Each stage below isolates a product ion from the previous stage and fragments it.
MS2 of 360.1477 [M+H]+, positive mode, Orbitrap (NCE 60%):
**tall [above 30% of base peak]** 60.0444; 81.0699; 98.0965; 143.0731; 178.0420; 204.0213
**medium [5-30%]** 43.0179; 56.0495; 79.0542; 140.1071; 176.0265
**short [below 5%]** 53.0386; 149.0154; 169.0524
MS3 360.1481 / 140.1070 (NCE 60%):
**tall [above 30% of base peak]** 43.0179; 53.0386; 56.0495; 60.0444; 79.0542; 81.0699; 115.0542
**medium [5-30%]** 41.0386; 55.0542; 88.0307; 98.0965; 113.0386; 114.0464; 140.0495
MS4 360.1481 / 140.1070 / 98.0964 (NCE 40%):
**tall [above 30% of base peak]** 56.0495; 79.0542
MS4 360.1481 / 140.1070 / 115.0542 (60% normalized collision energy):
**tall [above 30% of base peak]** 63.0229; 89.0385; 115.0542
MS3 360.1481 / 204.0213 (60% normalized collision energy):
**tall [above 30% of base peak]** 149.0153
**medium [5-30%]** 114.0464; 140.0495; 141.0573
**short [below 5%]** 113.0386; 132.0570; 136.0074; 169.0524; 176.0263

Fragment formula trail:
C19H23ClN3O2+, minus C11H9ClN2O gives C8H14NO+, minus C2H2O gives C6H12N+
C19H23ClN3O2+, minus C8H16N2O gives C11H7ClNO+
Formula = C19H22ClN3O2
Smiles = CC(=O)NC1CCC(NC(=O)c2cc(-c3ccc(Cl)cc3)c[nH]2)CC1
